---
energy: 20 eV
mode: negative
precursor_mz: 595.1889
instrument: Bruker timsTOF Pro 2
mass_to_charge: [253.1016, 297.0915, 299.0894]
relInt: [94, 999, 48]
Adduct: [2M-H]-
Formula: C13H18N2O4S
Smiles: Cn1cc(S(=O)(=O)NCC2CC=CCC2)cc1C(=O)O
